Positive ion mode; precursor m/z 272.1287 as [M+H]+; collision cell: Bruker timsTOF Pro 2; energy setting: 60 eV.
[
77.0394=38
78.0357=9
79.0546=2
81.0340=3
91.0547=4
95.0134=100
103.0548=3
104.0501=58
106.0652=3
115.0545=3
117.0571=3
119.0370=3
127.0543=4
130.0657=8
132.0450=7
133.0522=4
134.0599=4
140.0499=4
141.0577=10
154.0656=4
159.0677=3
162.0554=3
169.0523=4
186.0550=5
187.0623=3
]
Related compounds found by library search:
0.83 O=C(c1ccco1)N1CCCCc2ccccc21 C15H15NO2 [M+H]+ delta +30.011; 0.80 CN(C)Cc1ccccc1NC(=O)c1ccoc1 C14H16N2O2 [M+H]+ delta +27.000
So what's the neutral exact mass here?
271.1208
Which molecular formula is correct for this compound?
C16H17NO3
Determine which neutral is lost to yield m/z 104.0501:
C9H12O3
Rings/DBs:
9
Enter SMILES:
COc1cccc2c1CCCCN2C(=O)c1ccco1
